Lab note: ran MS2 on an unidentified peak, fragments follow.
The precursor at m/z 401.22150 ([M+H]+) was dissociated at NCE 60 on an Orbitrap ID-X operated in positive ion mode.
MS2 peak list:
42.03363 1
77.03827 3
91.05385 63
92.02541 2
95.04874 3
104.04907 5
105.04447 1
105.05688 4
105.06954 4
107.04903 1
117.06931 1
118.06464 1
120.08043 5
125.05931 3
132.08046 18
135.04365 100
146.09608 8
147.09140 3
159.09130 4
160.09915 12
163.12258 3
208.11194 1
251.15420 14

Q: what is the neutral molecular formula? C26H28N2O2
SMILES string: COc1ccc(C(=O)CC(c2ccccc2)N2CCN(c3ccccc3)CC2)cc1
